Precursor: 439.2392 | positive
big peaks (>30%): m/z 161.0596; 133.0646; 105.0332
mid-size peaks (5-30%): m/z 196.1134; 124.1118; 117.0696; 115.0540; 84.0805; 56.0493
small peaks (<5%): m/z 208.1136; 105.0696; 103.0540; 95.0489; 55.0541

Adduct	[M+H]+
Candidate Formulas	C26H31FN2O3 (+0.1 ppm), C21H35ClN6S (-3.0 ppm), C15H34ClF3N6O3 (-3.1 ppm), C19H28F2N8O2 (+3.6 ppm), C25H36ClFO3 (-4.1 ppm); 52 CHNOPSFCl formulas within 5 ppm
Formula	C26H31FN2O3
Diagnostic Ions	105.0332 = benzoyl, 84.0805 = tetrahydropyridinium (piperidine type)
Smiles	O=C(CCC(=O)N1CCC(N2CCC(Oc3ccccc3F)CC2)CC1)c1ccccc1
Instrument	Orbitrap ID-X
Collision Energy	NCE 60%
